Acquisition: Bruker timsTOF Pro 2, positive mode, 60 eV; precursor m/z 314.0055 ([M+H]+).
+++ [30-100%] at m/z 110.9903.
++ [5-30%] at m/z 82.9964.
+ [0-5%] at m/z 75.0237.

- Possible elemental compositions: C13H9ClFNO3S (+2.1 ppm), C12H9FNO4PS (+2.7 ppm), C9H7F4N3OS2 (+5.0 ppm), C9H5FN5O5P (-9.6 ppm); 76 CHNOPSFCl formulas within 10 ppm
- Elemental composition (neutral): C13H9ClFNO3S
- Predicted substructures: carboxylic acid; amide; benzene ring; thiophene; aryl fluoride; aryl chloride
- What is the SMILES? O=C(NC(C(=O)O)c1ccc(Cl)c(F)c1)c1cccs1
- Which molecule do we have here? 2-(4-chloro-3-fluorophenyl)-2-[(thiophen-2-yl)formamido]acetic acid
